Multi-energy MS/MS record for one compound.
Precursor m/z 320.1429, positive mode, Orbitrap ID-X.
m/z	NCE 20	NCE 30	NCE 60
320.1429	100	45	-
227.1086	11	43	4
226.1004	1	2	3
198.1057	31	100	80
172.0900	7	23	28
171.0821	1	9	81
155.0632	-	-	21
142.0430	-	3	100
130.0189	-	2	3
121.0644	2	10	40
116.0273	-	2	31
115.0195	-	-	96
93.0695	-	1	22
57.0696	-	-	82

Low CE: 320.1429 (C16H22N3O2S+) most intense. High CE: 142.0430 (C5H8N3S+) most intense.
adduct: [M+H]+
fragments: 198.1057 C9H16N3S+; 172.0900 C7H14N3S+; 171.0821 C7H13N3S+; 155.0632 C7H11N2S+; 142.0430 C5H8N3S+; 121.0644 C8H9O+; 116.0273 C3H6N3S+; 115.0195 C3H5N3S+
formula: C16H21N3O2S
smiles: N(C(=O)C(C)Oc1ccccc1)c1nnc(CC(C)(C)C)s1
